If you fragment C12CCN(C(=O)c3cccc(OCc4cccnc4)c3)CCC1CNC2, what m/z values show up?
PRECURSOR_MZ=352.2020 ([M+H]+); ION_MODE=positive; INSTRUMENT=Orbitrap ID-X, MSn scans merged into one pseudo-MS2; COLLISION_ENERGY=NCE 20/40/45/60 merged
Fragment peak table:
strong (>30%): 92.049 93.057 352.202
medium (5-30%): 65.039 66.046 67.042 139.123 156.081 184.076 212.071
weak (<5%): 154.065
